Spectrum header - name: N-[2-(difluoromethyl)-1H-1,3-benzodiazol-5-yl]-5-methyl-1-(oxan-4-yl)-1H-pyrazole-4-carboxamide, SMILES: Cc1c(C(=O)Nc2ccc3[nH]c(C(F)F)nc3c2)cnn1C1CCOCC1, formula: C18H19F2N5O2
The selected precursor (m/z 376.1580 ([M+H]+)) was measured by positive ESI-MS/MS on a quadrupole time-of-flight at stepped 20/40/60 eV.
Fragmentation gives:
strong (>30%): 376.159 292.101 109.040
medium (5-30%): 184.069 164.063 210.048 304.101 190.042 185.059
weak (<5%): 196.069 133.064 222.048 182.053 165.046 346.148 234.048
CCS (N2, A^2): 201.1
